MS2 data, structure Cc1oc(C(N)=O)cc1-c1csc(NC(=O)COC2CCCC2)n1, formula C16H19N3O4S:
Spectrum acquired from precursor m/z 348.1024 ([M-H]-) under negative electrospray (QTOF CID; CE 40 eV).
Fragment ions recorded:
71.9905:2 99.0195:2 145.0402:6 150.0256:14[C7H6N2S-] 151.0332:46[C7H7N2S-] 161.0178:5[C8H5N2S-] 167.0830:100 177.0123:6[C8H5N2OS-] 179.0276:14[C8H7N2OS-] 180.0124:4[C8H6NO2S-] 204.0237:14[C9H6N3OS-] 221.0257:12 222.0335:36[C9H8N3O2S-] 277.1015:2[C14H17N2O2S-] 289.0627:2[C14H13N2O3S-] 348.1007:19[C16H18N3O4S-]
Collision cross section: 193.3
